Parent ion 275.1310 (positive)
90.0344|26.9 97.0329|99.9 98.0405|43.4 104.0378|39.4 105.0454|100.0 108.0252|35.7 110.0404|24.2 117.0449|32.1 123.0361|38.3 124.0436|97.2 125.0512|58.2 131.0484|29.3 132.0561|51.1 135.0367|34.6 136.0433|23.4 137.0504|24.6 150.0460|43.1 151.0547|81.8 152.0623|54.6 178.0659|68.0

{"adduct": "[M+H]+", "formula": "C14H15FN4O", "fragments": "110.0404 C6H5FN+; 108.0252 C6H3FN+", "name": "(1S)-N-[3-fluoro-4-(1H-1,2,4-triazol-1-yl)phenyl]-2,2-dimethylcyclopropane-1-carboxamide", "smiles": "CC1(C)CC1C(=O)Nc1ccc(-n2cncn2)c(F)c1", "instrument": "Bruker timsTOF Pro 2", "collision_energy": "60 eV", "ccs": "173.6"}
